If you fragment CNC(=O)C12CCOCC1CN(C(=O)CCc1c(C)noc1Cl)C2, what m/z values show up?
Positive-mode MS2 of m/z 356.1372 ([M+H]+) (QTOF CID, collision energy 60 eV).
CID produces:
BEGIN PEAKS
82.066  20
94.066  11
96.082  12
97.066  23
108.081  16
126.092  100
130.006  19
154.088  15
END PEAKS
